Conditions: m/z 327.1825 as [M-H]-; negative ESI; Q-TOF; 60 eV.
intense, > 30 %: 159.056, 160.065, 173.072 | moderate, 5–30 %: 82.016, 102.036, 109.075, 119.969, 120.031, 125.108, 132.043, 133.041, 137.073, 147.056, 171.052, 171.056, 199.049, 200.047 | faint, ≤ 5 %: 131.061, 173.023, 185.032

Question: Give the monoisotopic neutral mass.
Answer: 328.1899
Question: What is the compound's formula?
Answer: C18H24N4O2
Question: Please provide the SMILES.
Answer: CC(CC)(CC)c1noc(CCc2c(C)[nH]c(=O)c(C#N)c2C)n1
